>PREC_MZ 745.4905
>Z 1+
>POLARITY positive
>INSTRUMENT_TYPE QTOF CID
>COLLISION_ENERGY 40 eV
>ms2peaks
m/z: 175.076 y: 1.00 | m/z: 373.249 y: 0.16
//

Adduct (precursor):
[2M+H]+
Molecular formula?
C22H32N2O3
What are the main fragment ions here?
373.249 C22H33N2O3+; 175.076 C11H11O2+
Elucidated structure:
CC1CN(C(=O)C(C)(C)C)CC(C)N1C(=O)c1ccc2c(c1)CC(C)(C)O2
